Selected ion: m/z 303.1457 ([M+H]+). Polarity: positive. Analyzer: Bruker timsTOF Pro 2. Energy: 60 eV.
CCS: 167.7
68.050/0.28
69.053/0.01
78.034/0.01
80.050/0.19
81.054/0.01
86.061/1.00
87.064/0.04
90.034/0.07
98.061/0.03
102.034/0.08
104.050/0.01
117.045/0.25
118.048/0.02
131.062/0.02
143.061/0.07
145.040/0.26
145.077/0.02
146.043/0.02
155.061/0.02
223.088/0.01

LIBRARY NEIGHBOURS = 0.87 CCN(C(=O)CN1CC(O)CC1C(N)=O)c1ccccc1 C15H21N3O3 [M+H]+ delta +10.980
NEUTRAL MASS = 302.1379
FORMULA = C15H18N4O3
FRAGMENTS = 145.040 C8H5N2O+, 143.061 C9H7N2+, 117.045 C7H5N2+, 102.034 C7H4N+, 90.034 C6H4N+, 86.061 C4H8NO+, 80.050 C5H6N+, 68.050 C4H6N+
SMILES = N#Cc1ccccc1NC(=O)CCN1CC(O)CC1C(N)=O
NAME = (2S,4R)-1-{2-[(2-cyanophenyl)carbamoyl]ethyl}-4-hydroxypyrrolidine-2-carboxamide
